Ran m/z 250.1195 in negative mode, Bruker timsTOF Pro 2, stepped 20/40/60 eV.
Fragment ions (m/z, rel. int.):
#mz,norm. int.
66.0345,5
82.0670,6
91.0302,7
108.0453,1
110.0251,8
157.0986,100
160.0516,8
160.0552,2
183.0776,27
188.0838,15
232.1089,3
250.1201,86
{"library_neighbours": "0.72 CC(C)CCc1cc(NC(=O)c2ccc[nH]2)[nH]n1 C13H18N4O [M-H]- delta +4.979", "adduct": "[M-H]-", "neutral_mass": "251.1270", "formula": "C12H17N3O3", "groups": "amide, methoxy, pyrrolidine", "smiles": "COCC1(C(N)=O)CCCN1C(=O)c1cc[nH]c1"}
